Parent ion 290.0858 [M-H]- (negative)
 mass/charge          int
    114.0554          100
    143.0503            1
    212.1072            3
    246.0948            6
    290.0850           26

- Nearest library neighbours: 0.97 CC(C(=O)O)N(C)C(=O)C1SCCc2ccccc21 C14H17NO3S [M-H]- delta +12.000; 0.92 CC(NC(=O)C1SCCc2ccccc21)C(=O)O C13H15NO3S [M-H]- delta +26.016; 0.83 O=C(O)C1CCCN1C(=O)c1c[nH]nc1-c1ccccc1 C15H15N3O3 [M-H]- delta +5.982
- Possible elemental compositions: C7H19ClFN5O2S (-0.4 ppm), C15H17NO3S (+0.6 ppm), C13H19F2NS2 (+1.3 ppm); 32 CHNOPSFCl formulas within 10 ppm
- Deduce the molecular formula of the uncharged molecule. C15H17NO3S
- Structure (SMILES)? O=C(O)C1CCCN1C(=O)C1SCCc2ccccc21
- Instrument: Bruker timsTOF Pro 2
- CE: 20/40/60 eV combined
- CCS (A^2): 236.3
